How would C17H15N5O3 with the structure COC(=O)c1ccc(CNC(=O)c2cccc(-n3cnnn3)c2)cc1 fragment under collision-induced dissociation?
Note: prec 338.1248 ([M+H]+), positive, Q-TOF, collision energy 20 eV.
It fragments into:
119.0608(9)
121.0662(3)
145.0398(18)
149.0605(37)
278.0928(100)
279.0894(3)
306.0986(41)
